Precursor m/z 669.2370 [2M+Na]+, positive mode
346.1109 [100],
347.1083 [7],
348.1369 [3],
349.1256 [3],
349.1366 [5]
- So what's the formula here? C16H16F3N3O
- Which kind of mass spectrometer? Bruker timsTOF Pro 2
- Collision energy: 40 eV
- Collision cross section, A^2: 266.0
